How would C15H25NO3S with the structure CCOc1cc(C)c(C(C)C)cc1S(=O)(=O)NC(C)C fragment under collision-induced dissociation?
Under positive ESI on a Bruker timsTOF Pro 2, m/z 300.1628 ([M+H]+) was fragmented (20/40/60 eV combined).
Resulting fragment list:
[91.055,9] C7H7+; [105.071,18] C8H9+; [120.094,7] C9H12+; [133.066,9] C9H9O+; [135.081,6] C9H11O+; [182.041,13] C9H10O2S+; [197.065,100] C10H13O2S+; [241.090,21] C12H17O3S+
